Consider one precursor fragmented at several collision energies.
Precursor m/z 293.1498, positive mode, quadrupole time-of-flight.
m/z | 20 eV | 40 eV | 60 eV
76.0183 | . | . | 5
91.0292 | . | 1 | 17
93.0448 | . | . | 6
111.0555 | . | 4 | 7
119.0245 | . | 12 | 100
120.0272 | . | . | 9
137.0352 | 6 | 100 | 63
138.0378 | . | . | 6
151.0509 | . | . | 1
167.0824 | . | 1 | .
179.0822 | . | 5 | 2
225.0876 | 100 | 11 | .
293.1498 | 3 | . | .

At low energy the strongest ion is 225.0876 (C10H13N2O4+), but at high energy 119.0245 (C6H3N2O+) outgrows it.
adduct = [M+H]+
formula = C15H20N2O4
smiles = O=C(Nc1ccc(OC2CCCC2)nc1)C1(O)CCOC1
